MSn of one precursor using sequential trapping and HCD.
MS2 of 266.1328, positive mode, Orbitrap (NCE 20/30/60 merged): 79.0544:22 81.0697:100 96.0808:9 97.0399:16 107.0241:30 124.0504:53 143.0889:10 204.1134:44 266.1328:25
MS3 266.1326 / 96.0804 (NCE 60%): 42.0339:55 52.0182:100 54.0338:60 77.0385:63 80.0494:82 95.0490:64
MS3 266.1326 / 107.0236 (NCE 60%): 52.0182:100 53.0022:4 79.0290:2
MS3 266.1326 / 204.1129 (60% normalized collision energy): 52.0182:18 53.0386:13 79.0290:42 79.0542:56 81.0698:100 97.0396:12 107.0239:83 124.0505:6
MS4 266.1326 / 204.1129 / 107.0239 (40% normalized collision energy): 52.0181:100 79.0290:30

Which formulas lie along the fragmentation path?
C13H20N3OS+, minus C7H10N2OS gives C6H10N+
C13H20N3OS+, minus C8H17NS gives C5H3N2O+
C13H20N3OS+, minus C2H6S gives C11H14N3O+, minus C6H11N gives C5H3N2O+
{"adduct": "[M+H]+", "formula": "C13H19N3OS", "smiles": "CCSC1CCCC(NC(=O)c2cncnc2)C1"}
